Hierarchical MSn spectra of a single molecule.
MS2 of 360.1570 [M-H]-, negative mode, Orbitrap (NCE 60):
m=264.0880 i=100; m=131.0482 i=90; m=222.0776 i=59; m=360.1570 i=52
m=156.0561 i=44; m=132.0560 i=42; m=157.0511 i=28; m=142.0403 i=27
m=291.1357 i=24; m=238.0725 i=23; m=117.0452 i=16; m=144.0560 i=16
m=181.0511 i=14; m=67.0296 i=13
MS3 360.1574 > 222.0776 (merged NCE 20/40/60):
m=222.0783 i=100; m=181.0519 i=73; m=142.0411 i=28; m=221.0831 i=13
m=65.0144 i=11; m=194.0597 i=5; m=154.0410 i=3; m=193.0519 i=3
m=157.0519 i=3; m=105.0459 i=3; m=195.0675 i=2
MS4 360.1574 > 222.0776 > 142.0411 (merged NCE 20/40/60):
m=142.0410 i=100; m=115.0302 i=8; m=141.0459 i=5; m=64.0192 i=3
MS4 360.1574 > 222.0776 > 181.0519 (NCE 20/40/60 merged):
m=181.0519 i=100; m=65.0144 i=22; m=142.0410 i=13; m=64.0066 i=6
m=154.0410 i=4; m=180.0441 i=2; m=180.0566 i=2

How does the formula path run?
C19H18N7O- -(C7H10N2O)-> C12H8N5- -(C2H3N)-> C10H5N4-
FORMULA: C19H19N7O
SMILES: CCn1cc(C2CC(=O)Nc3c2c(C)nn3-c2nc3ccccc3[nH]2)cn1
NAME: 1-(1H-1,3-BENZODIAZOL-2-YL)-4-(1-ETHYL-1H-PYRAZOL-4-YL)-3-METHYL-1H,4H,5H,6H,7H-PYRAZOLO[3,4-B]PYRIDIN-6-ONE
